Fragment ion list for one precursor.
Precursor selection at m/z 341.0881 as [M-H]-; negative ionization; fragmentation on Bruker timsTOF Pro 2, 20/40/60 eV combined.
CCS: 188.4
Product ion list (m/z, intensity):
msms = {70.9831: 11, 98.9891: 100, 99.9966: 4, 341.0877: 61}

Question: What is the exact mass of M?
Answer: 342.0951
Question: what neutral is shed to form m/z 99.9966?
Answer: C15H12FNO
Question: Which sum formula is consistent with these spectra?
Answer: C17H15FN4OS
Question: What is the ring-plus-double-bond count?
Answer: 12
Question: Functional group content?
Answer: amide; thioether; benzene ring; aryl fluoride
Question: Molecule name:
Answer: N-(2-fluoro-4-methylphenyl)-4-[(4H-1,2,4-triazol-3-ylsulfanyl)methyl]benzamide
Question: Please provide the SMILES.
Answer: Cc1ccc(NC(=O)c2ccc(CSc3nnc[nH]3)cc2)c(F)c1
